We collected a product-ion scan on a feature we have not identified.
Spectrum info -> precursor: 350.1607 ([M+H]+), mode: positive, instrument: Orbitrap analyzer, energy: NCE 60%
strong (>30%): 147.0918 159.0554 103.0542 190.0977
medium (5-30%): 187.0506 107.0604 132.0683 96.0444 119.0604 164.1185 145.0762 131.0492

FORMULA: C19H19N5O2
SMILES: O=C(Cc1n[nH]c(=O)c2ccccc12)NC1CCN(c2ccccn2)C1
